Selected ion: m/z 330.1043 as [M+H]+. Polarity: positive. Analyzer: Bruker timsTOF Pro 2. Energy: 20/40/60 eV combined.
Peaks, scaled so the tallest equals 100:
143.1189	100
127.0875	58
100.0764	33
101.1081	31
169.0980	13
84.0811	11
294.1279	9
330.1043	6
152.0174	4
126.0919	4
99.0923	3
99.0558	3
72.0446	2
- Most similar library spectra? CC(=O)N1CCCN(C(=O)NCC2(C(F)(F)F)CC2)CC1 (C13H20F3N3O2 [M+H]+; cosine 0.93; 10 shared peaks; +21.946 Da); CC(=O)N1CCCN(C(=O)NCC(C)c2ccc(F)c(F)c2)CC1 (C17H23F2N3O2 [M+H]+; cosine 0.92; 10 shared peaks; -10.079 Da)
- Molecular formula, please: C14H20ClN3O2S
- Which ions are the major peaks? 169.0980 C8H13N2O2+; 143.1189 C7H15N2O+; 127.0875 C6H11N2O+; 101.1081 C5H13N2+; 100.0764 C5H10NO+
- Degrees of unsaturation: 6
- What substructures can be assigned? amide, urea, thiophene, aryl chloride
- Can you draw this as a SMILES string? CC(=O)N1CCCN(C(=O)NCCc2ccc(Cl)s2)CC1
